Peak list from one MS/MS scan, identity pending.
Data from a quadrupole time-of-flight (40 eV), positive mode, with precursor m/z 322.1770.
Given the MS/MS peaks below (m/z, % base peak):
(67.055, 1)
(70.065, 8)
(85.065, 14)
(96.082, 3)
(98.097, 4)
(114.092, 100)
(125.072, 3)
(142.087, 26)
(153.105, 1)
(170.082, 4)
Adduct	[M+H]+
Neutral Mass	321.1689
Precursor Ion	C16H24N3O4+
Fragments	170.082 C8H12NO3+, 142.087 C7H12NO2+, 114.092 C6H12NO+, 85.065 C5H9O+, 70.065 C4H8N+
Formula	C16H23N3O4
Rdbe	7
Groups	amide, lactam, alcohol, pyridine
Smiles	CCOc1ncc(C)cc1NC(=O)CN1CCCCC(O)C1=O
